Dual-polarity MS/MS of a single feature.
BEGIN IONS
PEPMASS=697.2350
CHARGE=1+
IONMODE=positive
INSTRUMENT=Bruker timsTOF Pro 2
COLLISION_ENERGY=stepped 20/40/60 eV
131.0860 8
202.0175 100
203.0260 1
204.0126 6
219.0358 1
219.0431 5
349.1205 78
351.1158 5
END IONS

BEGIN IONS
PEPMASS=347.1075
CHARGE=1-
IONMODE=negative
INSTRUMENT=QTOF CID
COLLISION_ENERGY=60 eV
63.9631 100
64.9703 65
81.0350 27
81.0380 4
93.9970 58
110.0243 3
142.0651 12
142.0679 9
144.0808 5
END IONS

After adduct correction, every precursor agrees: 348.1139 from 697.2350 as [2M+H]+, 348.1148 from 347.1075 as [M-H]-.
Candidate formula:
C17H20N2O4S
Peak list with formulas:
from the [M-H]- precursor, 142.0651 C10H8N-, 93.9970 CH4NO2S-, 81.0350 C5H5O-, 64.9703 HO2S-, 63.9631 O2S-
Deduced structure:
CNS(=O)(=O)c1cc(C(=O)NCC2(c3ccccc3)CC2)c(C)o1
